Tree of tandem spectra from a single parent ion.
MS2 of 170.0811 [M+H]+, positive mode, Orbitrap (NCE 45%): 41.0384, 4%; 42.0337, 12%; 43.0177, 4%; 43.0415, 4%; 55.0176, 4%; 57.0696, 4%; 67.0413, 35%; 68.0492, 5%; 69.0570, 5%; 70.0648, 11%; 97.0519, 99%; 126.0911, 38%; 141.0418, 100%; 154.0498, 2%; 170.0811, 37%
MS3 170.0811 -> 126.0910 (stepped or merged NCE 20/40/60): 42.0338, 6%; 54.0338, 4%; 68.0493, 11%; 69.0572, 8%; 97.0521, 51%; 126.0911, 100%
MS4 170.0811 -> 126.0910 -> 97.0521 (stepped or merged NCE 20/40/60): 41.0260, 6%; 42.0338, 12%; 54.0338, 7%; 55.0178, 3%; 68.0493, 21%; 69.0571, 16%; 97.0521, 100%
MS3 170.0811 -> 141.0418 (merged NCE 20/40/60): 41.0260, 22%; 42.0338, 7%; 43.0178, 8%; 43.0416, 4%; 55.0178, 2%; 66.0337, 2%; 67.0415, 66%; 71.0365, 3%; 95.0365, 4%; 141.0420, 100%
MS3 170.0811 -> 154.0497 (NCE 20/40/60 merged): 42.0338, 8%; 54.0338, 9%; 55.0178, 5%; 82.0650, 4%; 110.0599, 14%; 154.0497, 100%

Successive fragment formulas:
C8H12NO3+ -(CO2)-> C7H12NO+ -(C2H5)-> C5H7NO+
C8H12NO3+ -(C2H5)-> C6H7NO3+
C8H12NO3+ -(CH4)-> C7H8NO3+
1. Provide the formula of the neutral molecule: C8H11NO3
2. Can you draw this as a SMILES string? n1c(CCC)oc(C(=O)O)c1C
